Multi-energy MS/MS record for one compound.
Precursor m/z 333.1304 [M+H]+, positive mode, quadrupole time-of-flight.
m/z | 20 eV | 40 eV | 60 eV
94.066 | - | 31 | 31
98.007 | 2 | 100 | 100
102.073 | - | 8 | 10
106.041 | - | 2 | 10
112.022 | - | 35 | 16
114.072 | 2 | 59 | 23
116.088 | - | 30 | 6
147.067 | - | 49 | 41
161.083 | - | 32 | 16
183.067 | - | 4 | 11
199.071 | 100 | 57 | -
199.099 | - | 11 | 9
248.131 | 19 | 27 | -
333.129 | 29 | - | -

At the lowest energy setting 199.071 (C9H12FN2S+) is the base peak; at the highest, 98.007 (C4H4NS+) is.
1. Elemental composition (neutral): C15H17FN6S
2. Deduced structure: CN(CC1CC(F)CN1Cc1nccs1)c1nccnc1C#N
3. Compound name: 3-({[(2S,4S)-4-fluoro-1-[(1,3-thiazol-2-yl)methyl]pyrrolidin-2-yl]methyl}(methyl)amino)pyrazine-2-carbonitrile
